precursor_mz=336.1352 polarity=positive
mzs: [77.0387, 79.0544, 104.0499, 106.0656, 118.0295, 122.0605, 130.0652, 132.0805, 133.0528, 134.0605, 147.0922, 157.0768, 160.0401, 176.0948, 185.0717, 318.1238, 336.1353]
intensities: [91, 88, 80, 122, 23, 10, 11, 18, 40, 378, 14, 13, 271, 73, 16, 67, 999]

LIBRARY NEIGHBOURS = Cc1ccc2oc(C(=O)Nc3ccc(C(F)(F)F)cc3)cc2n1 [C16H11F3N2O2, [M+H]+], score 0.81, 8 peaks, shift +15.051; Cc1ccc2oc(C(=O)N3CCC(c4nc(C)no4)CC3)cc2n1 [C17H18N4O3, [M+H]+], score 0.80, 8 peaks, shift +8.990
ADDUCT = [M+H]+
NEUTRAL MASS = 335.1270
CANDIDATE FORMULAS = C19H17N3O3 (+2.8 ppm), C10H20F3N3O6 (-7.4 ppm), C9H21N9OS2 (-9.3 ppm); 59 CHNOPSFCl formulas within 10 ppm
FORMULA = C19H17N3O3
FRAGMENTS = 160.0401 C9H6NO2+; 134.0605 C8H8NO+; 106.0656 C7H8N+
DIAGNOSTIC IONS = 77.0387 = phenyl
SMILES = c12cc(C(=O)Nc3ccc4c(c3)CCCC(=O)N4)oc1ccc(C)n2
INSTRUMENT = Bruker timsTOF Pro 2
COLLISION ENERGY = stepped 20/40/60 eV
CCS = 194.2
